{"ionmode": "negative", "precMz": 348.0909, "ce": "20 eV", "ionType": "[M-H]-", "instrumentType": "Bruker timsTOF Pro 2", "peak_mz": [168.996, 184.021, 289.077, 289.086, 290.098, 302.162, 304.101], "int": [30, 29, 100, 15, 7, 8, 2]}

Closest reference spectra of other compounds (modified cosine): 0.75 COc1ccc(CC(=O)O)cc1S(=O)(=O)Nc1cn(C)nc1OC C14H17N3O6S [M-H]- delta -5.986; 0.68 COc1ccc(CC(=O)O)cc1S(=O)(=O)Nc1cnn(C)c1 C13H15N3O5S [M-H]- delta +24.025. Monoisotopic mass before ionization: 349.0984. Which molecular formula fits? C17H19NO5S. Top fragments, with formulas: 289.086 C16H17O3S-, 289.077 C15H15NO3S-, 168.996 C7H5O3S-. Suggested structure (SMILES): CCN(c1ccccc1)S(=O)(=O)c1cc(CC(=O)O)ccc1OC. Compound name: 2-{3-[ethyl(phenyl)sulfamoyl]-4-methoxyphenyl}acetic acid.
